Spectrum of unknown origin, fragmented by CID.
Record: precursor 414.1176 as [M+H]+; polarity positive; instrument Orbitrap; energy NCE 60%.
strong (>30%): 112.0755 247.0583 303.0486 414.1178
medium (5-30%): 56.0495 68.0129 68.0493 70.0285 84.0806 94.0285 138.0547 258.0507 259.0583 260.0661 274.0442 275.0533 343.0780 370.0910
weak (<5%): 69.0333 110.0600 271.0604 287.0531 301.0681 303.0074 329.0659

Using [M+H]+, the arithmetic 414.1176 - 1.0073 gives 413.1103 Da for M.
formula_candidates=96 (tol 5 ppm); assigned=C25H19NO3S; error=+4.3 ppm; rdbe=17
Peak-by-peak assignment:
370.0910 C23H16NO2S+, loss of C2H4O
301.0681 C20H13OS+, loss of C5H7NO2
70.0285 C3H4NO+, loss of C22H16O2S
69.0333 C4H5O+, loss of C21H15NO2S
68.0493 C4H6N+, loss of C21H14O3S
56.0495 C3H6N+, loss of C22H14O3S
Give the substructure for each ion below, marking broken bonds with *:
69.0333 *CCOCC*
Chemical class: Dibenzothiophenes
Our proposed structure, O=c1cc(N2CCOCC2)oc2c(-c3cccc4c3sc3ccccc34)cccc12, matches the formula C25H19NO3S.
